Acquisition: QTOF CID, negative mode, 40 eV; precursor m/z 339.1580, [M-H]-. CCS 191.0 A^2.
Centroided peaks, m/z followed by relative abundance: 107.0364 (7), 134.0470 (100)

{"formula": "C17H20N6O2", "smiles": "CC(C)Oc1cccc(NC(=O)C(C)n2cnc3c(N)ncnc32)c1"}
